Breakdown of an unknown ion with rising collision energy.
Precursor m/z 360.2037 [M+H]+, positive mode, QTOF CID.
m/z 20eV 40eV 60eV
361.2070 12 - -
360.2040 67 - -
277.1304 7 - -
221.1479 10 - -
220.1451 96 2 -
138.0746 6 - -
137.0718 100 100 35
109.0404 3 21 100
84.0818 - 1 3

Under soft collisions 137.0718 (C7H9N2O+) leads; under hard collisions 109.0404 (C5H5N2O+) leads.
Q: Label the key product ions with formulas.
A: 220.1451 C12H18N3O+, 137.0718 C7H9N2O+, 109.0404 C5H5N2O+
Q: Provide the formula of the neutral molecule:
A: C18H25N5O3
Q: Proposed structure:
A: CCn1nc(C)cc1C(=O)N1CCCCC1c1nnc(C2CCCO2)o1
